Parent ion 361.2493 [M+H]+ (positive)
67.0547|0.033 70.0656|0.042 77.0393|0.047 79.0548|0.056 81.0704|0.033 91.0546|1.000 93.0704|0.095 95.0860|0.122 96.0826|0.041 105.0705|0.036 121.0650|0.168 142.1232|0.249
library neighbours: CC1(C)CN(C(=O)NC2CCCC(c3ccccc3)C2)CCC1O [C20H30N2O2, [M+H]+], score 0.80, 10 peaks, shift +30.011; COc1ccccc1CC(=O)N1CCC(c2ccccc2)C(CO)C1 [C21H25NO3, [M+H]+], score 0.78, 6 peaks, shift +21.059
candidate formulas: C21H32N2O3 (+2.0 ppm), C18H36N2O3S (-7.3 ppm), C16H30F2N6O (-8.0 ppm), C26H32O (-9.1 ppm); 21 CHNOPSFCl formulas within 10 ppm
formula: C21H32N2O3
smiles: COc1ccccc1CC(NC(=O)N1CCC(C2CCOC2)C1)C(C)C
instrument: Bruker timsTOF Pro 2
collision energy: 60 eV
ccs: 189.8
